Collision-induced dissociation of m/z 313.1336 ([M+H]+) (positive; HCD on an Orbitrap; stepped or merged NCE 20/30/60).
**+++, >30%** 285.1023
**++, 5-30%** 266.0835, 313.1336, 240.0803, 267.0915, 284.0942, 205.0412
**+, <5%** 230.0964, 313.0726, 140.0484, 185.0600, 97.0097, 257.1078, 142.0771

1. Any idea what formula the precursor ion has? C21H17N2O+
2. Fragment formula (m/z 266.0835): C19H10N2+
3. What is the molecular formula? C21H16N2O
4. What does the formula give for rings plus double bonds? 15
5. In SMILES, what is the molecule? CCOc1nc2c(c(-c3ccccc3)c1C#N)Cc1ccccc1-2
